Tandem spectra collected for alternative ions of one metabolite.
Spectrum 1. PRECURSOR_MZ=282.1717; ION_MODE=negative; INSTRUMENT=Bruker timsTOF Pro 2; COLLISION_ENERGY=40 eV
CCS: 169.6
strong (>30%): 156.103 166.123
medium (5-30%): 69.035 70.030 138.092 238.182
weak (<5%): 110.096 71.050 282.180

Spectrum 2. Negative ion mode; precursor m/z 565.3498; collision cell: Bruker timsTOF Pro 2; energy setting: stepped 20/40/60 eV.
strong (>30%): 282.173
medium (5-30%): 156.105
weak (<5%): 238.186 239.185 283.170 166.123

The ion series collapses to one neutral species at 283.1790 from 282.1717 as [M-H]-, 283.1785 from 565.3498 as [2M-H]-.
1. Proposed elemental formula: C15H25NO4
2. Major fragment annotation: from the [2M-H]- precursor, 282.173 C15H24NO4-, 238.186 C14H24NO2-, 156.105 C8H14NO2-
3. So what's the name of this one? 3-{1-[2-(cyclopropylmethoxy)propanoyl]piperidin-2-yl}propanoic acid
4. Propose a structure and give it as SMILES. CC(OCC1CC1)C(=O)N1CCCCC1CCC(=O)O
